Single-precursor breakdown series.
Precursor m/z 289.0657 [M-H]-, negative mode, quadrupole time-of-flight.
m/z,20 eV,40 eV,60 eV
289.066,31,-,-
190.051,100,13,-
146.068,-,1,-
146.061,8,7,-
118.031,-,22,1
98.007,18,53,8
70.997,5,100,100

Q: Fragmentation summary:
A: 190.051 C10H8NO3-; 118.031 C7H4NO-; 98.007 C4H4NS-
Q: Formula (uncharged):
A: C14H14N2O3S
Q: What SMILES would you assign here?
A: Cc1ncsc1C(=O)Nc1ccc(CCC(=O)O)cc1
